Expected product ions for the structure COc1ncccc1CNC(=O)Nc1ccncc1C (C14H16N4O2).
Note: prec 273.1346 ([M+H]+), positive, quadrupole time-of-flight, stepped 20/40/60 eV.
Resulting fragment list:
273.1360 : 12 <C14H17N4O2+>
139.0876 : 2 <C7H11N2O+>
135.0562 : 28 <C7H7N2O+>
109.0768 : 100 <C6H9N2+>
108.0693 : 5 <C6H8N2+>
93.0476 : 3
92.0504 : 6 <C6H6N+>
CCS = 169.2
